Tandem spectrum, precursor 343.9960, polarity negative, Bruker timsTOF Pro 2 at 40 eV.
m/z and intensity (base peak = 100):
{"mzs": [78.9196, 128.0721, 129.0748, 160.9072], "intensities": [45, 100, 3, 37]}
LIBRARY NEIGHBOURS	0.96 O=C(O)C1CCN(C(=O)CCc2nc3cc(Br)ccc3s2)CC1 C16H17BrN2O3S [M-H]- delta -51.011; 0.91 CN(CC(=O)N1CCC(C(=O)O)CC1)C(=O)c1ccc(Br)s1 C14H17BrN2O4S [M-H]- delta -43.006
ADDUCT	[M-H]-
FORMULA	C13H16BrNO3S
FRAGMENTS	160.9072 C4H2BrS-, 128.0721 C6H10NO2-, 78.9196 Br-
NAME	1-[3-(4-bromothiophen-2-yl)propanoyl]piperidine-4-carboxylic acid
SMILES	O=C(O)C1CCN(C(=O)CCc2cc(Br)cs2)CC1
